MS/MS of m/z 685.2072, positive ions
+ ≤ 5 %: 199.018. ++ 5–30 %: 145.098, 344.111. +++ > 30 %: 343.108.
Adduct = [2M+H]+
Formula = C13H18N4O5S
Fragments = 145.098 C6H13N2O2+
Rdbe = 7
Smiles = O1CCN(C(=O)CNC(=O)Nc2ccc(S(C)(=O)=O)nc2)CC1
Name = 3-(6-methanesulfonylpyridin-3-yl)-1-[2-(morpholin-4-yl)-2-oxoethyl]urea
Instrument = Bruker timsTOF Pro 2
Collision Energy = 20 eV
Ccs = 249.5
